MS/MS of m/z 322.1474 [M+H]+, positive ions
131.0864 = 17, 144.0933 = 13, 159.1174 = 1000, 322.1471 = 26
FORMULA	C17H23NO3S
FRAGMENTS	159.1174 C12H15+
SMILES	Cc1cccc2c1CC(C)(C)N(C(=O)CS(=O)(=O)C1CC1)C2
INSTRUMENT	Bruker timsTOF Pro 2
COLLISION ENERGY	20 eV
CCS	173.6
